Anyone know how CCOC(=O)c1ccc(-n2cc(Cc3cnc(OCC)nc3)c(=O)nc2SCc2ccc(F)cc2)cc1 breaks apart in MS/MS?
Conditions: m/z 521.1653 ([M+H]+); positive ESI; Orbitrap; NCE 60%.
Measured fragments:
83.0289:4 109.0446:100[C7H6F+] 161.0345:11
